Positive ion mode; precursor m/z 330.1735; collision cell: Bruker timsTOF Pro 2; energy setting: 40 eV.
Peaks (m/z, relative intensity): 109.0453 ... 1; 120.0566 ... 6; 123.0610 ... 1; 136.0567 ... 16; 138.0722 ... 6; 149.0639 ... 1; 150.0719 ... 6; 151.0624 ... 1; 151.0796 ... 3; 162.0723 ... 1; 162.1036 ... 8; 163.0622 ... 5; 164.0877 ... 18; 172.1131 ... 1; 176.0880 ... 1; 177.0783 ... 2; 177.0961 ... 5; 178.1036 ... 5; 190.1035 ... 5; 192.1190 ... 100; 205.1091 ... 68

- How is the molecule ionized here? [M+H]+
- Monoisotopic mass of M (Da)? 329.1652
- Formula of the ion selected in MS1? C17H21FN5O+
- What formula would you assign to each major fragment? 205.1091 C10H13N4O+; 192.1190 C12H15FN+; 164.0877 C10H11FN+; 150.0719 C9H9FN+; 136.0567 C8H7FN+
- The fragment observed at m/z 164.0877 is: C10H11FN+
- For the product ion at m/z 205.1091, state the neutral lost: C7H8FN
- Formula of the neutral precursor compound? C17H20FN5O
- Total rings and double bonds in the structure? 10
- Can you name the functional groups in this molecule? amide, aniline nitrogen, benzene ring, piperidine, aryl fluoride
- Structure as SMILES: n1nc(NC2CCCN(c3cc(C)ccc3F)C2)ccc1C(N)=O
